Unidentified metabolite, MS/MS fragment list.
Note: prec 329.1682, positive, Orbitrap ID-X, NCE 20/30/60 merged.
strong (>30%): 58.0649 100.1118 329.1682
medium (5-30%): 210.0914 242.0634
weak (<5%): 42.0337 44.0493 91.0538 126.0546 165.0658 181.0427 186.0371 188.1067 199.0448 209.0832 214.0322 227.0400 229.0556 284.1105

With [M+H]+ as the ion type, we get M = 329.1682 - 1.0073 = 328.1609.
19 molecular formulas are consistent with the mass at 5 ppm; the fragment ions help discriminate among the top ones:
C19H24N2OS 0.0 ppm, 99%
C13H23F3N2O4 -0.2 ppm, 93%
C11H20N8O4 +0.5 ppm, 96%
C9H22F2N8OS +1.2 ppm, 94%
m/z 210.0914 unexplained by C11H20N8O4; explained by C19H24N2OS as C14H12NO+.
Selected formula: C19H24N2OS (error 0.0 ppm, RDBE 9).
Reading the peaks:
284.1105 C17H18NOS+, loss of dimethylamine or ethylamine (C2H7N)
242.0634 C14H12NOS+, loss of C5H13N
227.0400 C13H9NOS+, loss of C6H16N
210.0914 C14H12NO+, loss of C5H13NS
199.0448 C12H9NS+, loss of C7H16NO
100.1118 C6H14N+, loss of C13H11NOS
58.0649 C3H8N+, loss of C16H17NOS; dimethyliminium
Which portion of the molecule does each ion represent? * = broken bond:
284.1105 *CC(C)CN1c2ccccc2Sc2ccc(OC)cc21
242.0634 *CN1c2ccccc2Sc2ccc(OC)cc21
227.0400 *N1c2ccccc2Sc2ccc(OC)cc21
199.0448 *c1ccc2c(c1)N(*)c1ccccc1S2
Chemotaxonomic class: Organoheterocyclic compounds > Benzothiazines > Phenothiazines
Assigned: Levomepromazine / C19H24N2OS / COc1ccc2c(c1)N(CC(C)CN(C)C)c1ccccc1S2
